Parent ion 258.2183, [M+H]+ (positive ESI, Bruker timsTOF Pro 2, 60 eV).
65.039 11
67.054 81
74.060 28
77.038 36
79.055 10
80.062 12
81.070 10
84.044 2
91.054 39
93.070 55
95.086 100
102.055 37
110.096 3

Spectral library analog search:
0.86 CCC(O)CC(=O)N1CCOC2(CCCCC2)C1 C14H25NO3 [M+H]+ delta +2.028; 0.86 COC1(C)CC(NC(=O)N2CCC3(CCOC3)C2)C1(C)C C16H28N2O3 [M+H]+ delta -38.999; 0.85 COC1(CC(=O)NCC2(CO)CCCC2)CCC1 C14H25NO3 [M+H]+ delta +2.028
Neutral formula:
C13H27N3O2
Assign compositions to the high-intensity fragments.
102.055 C4H8NO2+; 95.086 C7H11+; 93.070 C7H9+; 91.054 C7H7+; 67.054 C5H7+
m/z 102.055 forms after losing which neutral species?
C9H20N2
Predicted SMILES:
CN(C)CC1(CNC(=O)N(C)CCO)CCCC1
